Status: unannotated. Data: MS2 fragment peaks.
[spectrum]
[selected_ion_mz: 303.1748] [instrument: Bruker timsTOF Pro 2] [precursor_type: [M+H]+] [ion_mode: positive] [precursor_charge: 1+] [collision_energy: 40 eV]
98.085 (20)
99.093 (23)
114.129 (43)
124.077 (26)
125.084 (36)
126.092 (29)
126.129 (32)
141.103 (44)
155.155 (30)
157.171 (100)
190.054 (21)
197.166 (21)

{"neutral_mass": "302.1664", "precursor_ion": "C14H27N2O3S+", "fragments": "157.171 C9H21N2+; 155.155 C9H19N2+; 141.103 C7H13N2O+; 126.129 C8H16N+; 126.092 C7H12NO+; 125.084 C7H11NO+; 124.077 C7H10NO+; 114.129 C7H16N+", "formula": "C14H26N2O3S", "rdbe": "3", "groups": "amide; tertiary amine; piperazine", "smiles": "CC(C)CC1CN(C)CCN1C(=O)CC1CS(=O)(=O)C1"}
